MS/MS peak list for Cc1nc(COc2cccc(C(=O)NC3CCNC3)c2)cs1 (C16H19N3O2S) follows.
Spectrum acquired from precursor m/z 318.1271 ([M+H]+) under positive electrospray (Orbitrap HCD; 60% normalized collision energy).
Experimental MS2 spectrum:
intense (30-100%): m/z 112.0211 [C5H6NS+], 70.9946
moderate (5-30%): m/z 163.0208, 135.0259, 130.0318 [C5H8NOS+], 121.0280 [C7H5O2+], 176.0525 [C10H10NS+], 70.0648 [C4H8N+], 91.0538 [C7H7+], 44.9792, 204.0475 [C11H10NOS+], 147.0437 [C9H7O2+]
